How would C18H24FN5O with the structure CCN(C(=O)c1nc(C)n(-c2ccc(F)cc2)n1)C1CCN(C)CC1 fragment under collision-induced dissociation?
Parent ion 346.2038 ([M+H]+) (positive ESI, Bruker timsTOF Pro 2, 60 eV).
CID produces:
204.0576	165
203.0726	51
135.0362	202
107.0304	27
98.0975	999
96.0817	74
95.0300	34
83.0744	54
83.0302	36
82.0670	52
70.0664	182
